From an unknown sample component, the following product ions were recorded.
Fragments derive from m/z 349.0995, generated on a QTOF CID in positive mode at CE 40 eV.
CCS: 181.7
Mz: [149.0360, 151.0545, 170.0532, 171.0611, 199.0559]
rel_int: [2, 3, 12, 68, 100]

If [M+H]+ is correct, the neutral compound is 349.0995 - 1.0073 = 348.0922 Da.
Formula: C20H13FN2O3, +3.5 ppm, RDBE 15 (one of 111 candidates at 10 ppm).
Formulas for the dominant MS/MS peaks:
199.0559 C13H8FO+, loss of C7H6N2O2
171.0611 C12H8F+, loss of C8H6N2O3
170.0532 C12H7F+, loss of C8H7N2O3
151.0545 C12H7+, loss of C8H7FN2O3
Cleavage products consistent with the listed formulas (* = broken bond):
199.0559 *C(=O)c1cc(F)ccc1-c1ccccc1
171.0611 *c1cc(F)ccc1-c1ccccc1
170.0532 *c1cc(F)ccc1-c1ccccc1
151.0545 *c1ccc(-c2ccccc2)c(*)c1
Best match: O=C(Nc1ccc2oc(=O)[nH]c2c1)c1cc(F)ccc1-c1ccccc1 [C20H13FN2O3]
